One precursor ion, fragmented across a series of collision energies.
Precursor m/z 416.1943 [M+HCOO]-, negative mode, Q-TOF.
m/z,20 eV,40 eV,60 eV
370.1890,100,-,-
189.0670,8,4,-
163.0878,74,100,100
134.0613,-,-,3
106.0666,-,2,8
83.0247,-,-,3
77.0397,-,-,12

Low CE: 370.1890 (C19H24N5O3-) most intense. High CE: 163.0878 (C9H11N2O-) most intense.
FRAGMENTS	370.1890 C19H24N5O3-; 163.0878 C9H11N2O-; 77.0397 C6H5-
FORMULA	C19H25N5O3
SMILES	Cn1nccc1C1CC(NC(=O)NCC(=O)NCc2ccccc2)CCO1
